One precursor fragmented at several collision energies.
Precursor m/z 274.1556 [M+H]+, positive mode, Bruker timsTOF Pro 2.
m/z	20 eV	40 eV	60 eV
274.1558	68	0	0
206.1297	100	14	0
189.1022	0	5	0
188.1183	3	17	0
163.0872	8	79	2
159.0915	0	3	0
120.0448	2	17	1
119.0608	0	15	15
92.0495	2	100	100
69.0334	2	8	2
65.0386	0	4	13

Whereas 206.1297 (C11H16N3O+) is the most intense fragment under gentle conditions, 92.0495 (C6H6N+) prevails under harsh ones.
Formula	C15H19N3O2
Smiles	Cc1cccc(C(=O)N2CCN(C(=O)C3CC3)CC2)n1
